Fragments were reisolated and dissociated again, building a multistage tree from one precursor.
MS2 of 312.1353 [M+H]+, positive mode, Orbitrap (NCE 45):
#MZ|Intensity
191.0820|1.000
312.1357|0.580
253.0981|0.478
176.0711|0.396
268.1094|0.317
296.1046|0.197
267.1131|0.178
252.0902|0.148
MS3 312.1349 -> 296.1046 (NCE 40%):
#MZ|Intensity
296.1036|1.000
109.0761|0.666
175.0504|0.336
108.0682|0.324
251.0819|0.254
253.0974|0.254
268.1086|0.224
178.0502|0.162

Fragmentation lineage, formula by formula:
C17H18N3O3+ -(CH4)-> C16H14N3O3+
- Molecular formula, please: C17H17N3O3
- What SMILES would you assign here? COc1cc2c(cc1OC)C(c1ccc(N)cc1)=NNC(=O)C2
- Molecule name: CFM-2
